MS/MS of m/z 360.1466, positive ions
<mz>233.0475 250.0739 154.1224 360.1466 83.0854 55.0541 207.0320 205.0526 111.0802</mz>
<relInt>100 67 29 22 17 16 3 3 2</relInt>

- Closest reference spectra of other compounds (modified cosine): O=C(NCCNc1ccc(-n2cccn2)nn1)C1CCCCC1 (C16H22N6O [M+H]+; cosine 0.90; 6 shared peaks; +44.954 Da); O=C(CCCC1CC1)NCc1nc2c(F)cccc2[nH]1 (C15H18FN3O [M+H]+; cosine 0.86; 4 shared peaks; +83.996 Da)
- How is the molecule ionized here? [M+H]+
- What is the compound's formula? C19H22ClN3O2
- Assign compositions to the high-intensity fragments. 250.0739 C12H13ClN3O+, 233.0475 C12H10ClN2O+, 154.1224 C9H16NO+, 83.0854 C6H11+, 55.0541 C4H7+
- Can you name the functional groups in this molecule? amide; benzene ring; aryl chloride
- Structure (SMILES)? Clc1ccc(-c2ccc(=O)n(CCNC(=O)CC3CCCC3)n2)cc1
- Instrument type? Orbitrap ID-X
- Energy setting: merged NCE 20/30/60
